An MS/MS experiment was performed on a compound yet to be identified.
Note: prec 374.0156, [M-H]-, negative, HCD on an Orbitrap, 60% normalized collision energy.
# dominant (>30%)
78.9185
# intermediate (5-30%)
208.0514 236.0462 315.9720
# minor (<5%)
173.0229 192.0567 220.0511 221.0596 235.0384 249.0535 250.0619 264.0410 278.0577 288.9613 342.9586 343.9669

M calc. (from [M-H]-): 374.0156 + 1.0073 = 375.0229 Da
The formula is C16H14BrN3O3 (+2.7 ppm, RDBE 11).
Working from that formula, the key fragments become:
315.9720 C13H7BrN3O2-, loss of C3H6O
250.0619 C14H8N3O2-, loss of C2H5BrO
78.9185 Br-, loss of C16H13N3O3; bromide
Everything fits WHI-P154, C16H14BrN3O3, SMILES COc1cc2ncnc(Nc3ccc(O)c(Br)c3)c2cc1OC.
What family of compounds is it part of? Diazanaphthalenes / Benzodiazines
